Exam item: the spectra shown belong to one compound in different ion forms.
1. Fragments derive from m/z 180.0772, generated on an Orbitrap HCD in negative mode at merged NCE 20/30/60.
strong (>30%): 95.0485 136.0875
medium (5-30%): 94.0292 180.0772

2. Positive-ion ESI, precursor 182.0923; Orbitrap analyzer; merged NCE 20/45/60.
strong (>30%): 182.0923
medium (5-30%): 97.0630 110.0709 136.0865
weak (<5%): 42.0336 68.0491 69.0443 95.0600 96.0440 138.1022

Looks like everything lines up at 181.0845 from 180.0772 as [M-H]-; 181.0850 from 182.0923 as [M+H]+ neutral.
Formula	C8H11N3O2
Fragments	from the [M+H]+ precursor, 138.1022 C7H12N3+; 136.0865 C7H10N3+; 110.0709 C5H8N3+; 97.0630 C4H7N3+
Smiles	Cc1nc2n(n1)CC(C(=O)O)CC2
